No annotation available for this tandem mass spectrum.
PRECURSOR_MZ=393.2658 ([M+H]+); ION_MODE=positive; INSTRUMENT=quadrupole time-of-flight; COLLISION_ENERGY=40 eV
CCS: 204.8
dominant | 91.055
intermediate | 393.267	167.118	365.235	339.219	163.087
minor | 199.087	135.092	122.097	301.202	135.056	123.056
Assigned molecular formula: C24H32N4O
Structural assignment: Cn1ncc(C2CCC2)c1C(=O)N1CCC2(CCN(Cc3ccccc3)CC2)C1
